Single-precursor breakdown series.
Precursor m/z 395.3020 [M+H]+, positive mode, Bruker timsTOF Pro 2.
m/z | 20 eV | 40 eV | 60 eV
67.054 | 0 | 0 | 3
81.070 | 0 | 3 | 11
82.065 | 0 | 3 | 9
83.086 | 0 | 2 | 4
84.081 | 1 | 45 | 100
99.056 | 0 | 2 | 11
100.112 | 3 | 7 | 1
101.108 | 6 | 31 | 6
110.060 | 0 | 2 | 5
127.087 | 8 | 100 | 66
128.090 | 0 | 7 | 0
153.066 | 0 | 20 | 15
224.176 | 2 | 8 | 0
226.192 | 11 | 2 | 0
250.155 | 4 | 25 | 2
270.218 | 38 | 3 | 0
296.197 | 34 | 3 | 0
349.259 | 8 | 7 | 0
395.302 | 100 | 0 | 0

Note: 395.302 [C21H39N4O3+] is the top peak at low CE, replaced by 84.081 [C5H10N+] once the energy is high.
Question: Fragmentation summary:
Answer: 296.197 C15H26N3O3+, 270.218 C14H28N3O2+, 250.155 C13H20N3O2+, 226.192 C12H24N3O+, 153.066 C7H9N2O2+, 127.087 C6H11N2O+, 101.108 C5H13N2+, 99.056 C4H7N2O+
Question: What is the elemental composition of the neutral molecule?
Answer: C21H38N4O3
Question: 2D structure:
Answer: CCOC1CCCCC1NC(=O)N1CCC(NC(=O)NC2CCCCC2)CC1
Question: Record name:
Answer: rac-4-[(cyclohexylcarbamoyl)amino]-N-[(1R,2R)-2-ethoxycyclohexyl]piperidine-1-carboxamide
